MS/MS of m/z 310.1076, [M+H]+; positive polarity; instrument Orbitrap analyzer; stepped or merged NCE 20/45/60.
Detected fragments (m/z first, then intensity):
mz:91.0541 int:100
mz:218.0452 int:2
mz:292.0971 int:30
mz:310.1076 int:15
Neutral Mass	309.1001
Formula	C18H15NO4
Precursor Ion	C18H16NO4+
Class	Coumarins and derivatives
Groups	carboxylic acid, aniline nitrogen, benzene ring
Smiles	c1ccc(CN(C)c2ccc3cc(C(=O)O)c(=O)oc3c2)cc1
Name	7ACC2
